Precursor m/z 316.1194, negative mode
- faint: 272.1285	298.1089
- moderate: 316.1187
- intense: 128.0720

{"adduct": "[M-H]-", "neutral_mass": "317.1263", "formula": "C17H19NO5", "precursor_ion": "C17H18NO5-", "fragments": "272.1285 C16H18NO3-; 128.0720 C6H10NO2-", "neutral_losses": "CO2 (carbon dioxide) to 272.1285", "smiles": "COc1ccc2c(CC(=O)N3CCCCC3C(=O)O)coc2c1", "instrument": "Bruker timsTOF Pro 2", "collision_energy": "20 eV", "ccs": "181.0"}
